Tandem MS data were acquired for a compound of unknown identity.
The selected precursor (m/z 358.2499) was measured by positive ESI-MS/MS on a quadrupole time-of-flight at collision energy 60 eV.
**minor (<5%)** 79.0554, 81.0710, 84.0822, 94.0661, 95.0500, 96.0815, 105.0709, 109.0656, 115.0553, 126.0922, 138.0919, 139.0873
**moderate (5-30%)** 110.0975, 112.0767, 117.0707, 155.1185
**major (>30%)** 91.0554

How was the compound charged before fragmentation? [M+H]+. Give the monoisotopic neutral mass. 357.2416. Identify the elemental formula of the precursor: C21H32N3O2+. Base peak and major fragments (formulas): 155.1185 C8H15N2O+; 112.0767 C6H10NO+; 91.0554 C7H7+. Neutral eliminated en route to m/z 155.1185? C13H17NO. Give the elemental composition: C21H31N3O2. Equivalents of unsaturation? 8. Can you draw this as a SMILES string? NC(=O)CC1CCN(CC(=O)NC(c2ccccc2)C2CCCC2)CC1.
